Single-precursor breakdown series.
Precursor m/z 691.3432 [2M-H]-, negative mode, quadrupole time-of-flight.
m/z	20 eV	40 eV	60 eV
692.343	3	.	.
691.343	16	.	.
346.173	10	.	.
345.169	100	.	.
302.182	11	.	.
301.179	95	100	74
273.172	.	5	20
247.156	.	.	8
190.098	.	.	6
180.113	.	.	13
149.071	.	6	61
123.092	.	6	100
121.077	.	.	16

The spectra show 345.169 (C16H21N6O3-) as the strongest signal at low energy, with 123.092 (C7H11N2-) taking its place at high energy.
FRAGMENTS	345.169 C16H21N6O3-, 301.179 C15H21N6O-, 180.113 C9H14N3O-, 149.071 C8H9N2O-, 123.092 C7H11N2-, 121.077 C7H9N2-
FORMULA	C16H22N6O3
SMILES	Cc1nn(C)cc1CCC(=O)N1CCCC(n2cc(C(=O)O)nn2)C1
